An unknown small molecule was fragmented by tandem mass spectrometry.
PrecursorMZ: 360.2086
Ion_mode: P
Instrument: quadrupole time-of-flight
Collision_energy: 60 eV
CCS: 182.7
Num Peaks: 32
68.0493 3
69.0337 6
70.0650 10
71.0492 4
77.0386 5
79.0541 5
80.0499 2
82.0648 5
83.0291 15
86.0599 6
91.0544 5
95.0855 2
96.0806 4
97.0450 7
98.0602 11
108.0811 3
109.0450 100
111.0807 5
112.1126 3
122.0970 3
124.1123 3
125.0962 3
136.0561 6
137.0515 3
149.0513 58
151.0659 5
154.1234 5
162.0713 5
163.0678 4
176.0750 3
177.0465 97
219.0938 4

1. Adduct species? [M+H]+
2. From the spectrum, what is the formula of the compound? C20H26FN3O2
3. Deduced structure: Cc1ccc(-c2noc(CCCN3CCC(C4(O)CC4)CC3)n2)cc1F
4. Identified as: 1-(1-{3-[3-(3-fluoro-4-methylphenyl)-1,2,4-oxadiazol-5-yl]propyl}piperidin-4-yl)cyclopropan-1-ol
